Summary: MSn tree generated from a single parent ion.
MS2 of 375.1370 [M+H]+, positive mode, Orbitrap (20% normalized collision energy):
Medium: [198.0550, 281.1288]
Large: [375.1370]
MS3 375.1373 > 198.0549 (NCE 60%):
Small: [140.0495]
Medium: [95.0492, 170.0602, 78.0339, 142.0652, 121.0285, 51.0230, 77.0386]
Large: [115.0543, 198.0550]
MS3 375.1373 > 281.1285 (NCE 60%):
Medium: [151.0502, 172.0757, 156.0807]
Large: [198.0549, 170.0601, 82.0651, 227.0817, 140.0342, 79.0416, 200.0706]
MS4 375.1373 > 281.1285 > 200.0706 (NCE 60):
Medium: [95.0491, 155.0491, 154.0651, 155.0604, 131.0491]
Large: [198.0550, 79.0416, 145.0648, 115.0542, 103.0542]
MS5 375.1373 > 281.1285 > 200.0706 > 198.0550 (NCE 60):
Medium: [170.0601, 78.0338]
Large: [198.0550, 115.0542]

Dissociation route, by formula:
C19H23N2O4S+ -(C7H15NO2S)-> C12H8NO2+
C19H23N2O4S+ -(C2H6O2S)-> C17H17N2O2+ -(C5H7N)-> C12H10NO2+ -(H2)-> C12H8NO2+
- Which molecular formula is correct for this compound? C19H22N2O4S
- Top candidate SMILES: c1ccccc1Oc1ccncc1C(=O)N1CCC(S(=O)(=O)CC)CC1
